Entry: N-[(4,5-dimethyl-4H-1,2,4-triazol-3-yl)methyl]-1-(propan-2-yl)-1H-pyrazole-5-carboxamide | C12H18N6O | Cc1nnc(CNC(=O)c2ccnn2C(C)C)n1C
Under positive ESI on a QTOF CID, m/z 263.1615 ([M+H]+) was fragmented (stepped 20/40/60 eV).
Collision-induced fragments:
S, above 30% of base peak	95.025 [C4H3N2O+] 110.072 [C5H8N3+] 221.115 [C9H13N6O+] 263.162 [C12H19N6O+]
M, 5-30%	98.072 [C4H8N3+] 127.099 [C5H11N4+] 137.072 [C7H9N2O+]
